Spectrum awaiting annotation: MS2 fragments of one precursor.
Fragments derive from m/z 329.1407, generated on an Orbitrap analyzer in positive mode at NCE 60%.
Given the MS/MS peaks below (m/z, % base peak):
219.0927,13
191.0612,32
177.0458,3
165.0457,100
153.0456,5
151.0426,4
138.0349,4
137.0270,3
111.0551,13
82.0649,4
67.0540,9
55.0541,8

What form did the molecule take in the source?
[M+H]+
Formula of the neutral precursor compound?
C17H17FN4O2
Inferred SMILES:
Cc1ccc(OCC2CCN(c3nc4ccc(F)cc4o3)C2)nn1
